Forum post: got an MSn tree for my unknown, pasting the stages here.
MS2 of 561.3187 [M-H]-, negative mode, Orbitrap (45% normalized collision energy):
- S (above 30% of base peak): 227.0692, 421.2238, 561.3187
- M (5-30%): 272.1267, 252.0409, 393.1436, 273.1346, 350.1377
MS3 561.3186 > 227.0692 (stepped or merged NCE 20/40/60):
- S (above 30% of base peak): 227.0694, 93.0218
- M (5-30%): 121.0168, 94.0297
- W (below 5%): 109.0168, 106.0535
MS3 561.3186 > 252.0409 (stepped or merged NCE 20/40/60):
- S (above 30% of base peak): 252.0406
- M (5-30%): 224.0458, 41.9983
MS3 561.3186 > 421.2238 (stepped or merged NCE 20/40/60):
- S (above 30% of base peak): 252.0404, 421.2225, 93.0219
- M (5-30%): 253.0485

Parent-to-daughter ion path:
C31H41N6O4- -(C18H35N3O)-> C13H6N3O3-
C31H41N6O4- -(C7H12N2O)-> C24H29N4O3-
1. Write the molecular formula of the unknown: C31H42N6O4
2. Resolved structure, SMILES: CCN1C(C)(C)CC(Oc2ccc(C(=O)Nc3ccc(NC(=O)Nc4cc(C(C)(C)C)on4)cc3)nc2)CC1(C)C
